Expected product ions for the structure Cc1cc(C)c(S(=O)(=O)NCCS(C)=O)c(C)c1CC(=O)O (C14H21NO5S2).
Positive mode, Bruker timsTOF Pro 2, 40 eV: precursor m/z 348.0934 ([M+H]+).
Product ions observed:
#m/z,Intensity
105.071,0.340
121.102,0.440
131.086,1.000
133.102,0.380
135.081,0.458
149.097,0.674
159.081,0.735
177.092,0.523
CCS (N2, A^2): 170.1
